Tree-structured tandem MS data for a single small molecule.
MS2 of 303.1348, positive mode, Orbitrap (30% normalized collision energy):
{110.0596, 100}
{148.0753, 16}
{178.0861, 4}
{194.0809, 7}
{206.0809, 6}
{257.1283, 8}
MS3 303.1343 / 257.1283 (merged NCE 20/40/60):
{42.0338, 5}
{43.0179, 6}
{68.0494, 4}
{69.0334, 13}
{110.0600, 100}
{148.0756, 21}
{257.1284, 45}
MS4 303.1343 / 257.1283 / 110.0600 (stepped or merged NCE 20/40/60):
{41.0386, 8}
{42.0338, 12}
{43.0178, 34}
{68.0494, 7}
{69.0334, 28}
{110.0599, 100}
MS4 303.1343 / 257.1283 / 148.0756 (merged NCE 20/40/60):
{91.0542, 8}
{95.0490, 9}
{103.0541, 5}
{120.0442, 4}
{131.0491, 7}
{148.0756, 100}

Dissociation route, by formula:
C16H19N2O4+, minus CH2O2 gives C15H17N2O2+, minus C9H9NO gives C6H8NO+
C16H19N2O4+, minus CH2O2 gives C15H17N2O2+, minus C6H7NO gives C9H10NO+
1. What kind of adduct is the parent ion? [M+H]+
2. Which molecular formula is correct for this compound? C16H18N2O4
3. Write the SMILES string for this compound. Cc1nc(CN2CCOc3ccccc3C2C(=O)O)oc1C
